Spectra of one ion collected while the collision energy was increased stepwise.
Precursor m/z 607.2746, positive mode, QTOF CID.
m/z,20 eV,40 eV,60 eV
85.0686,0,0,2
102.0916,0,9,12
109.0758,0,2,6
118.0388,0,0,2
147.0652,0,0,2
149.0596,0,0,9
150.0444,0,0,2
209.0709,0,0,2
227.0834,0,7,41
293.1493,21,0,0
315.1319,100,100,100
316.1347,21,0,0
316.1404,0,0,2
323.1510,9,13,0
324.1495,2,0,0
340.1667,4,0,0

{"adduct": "[2M+Na]+", "formula": "C15H20N2O4", "smiles": "O=C(NCc1ccc2c(c1)OCCO2)NCC1CCCO1"}
